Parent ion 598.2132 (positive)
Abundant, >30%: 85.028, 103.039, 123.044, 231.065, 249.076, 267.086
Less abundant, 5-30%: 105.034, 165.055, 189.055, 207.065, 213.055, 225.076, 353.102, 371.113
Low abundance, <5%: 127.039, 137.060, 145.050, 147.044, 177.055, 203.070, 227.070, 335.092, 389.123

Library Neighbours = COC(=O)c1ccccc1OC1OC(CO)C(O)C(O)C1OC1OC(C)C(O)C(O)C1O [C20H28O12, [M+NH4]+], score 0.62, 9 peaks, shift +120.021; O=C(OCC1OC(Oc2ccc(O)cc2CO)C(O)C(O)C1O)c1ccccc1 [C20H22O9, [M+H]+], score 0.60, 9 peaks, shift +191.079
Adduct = [M+NH4]+
Formula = C27H32O14
Fragments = 267.086 C13H15O6+; 123.044 C7H7O2+; 85.028 C4H5O2+
Rdbe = 12
Smiles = O=C(OCC1OC(Oc2ccc(O)cc2COC(=O)C2(O)C(O)CCC(O)C2O)C(O)C(O)C1O)c1ccccc1
Instrument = Orbitrap ID-X
Collision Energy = 20% (normalized)
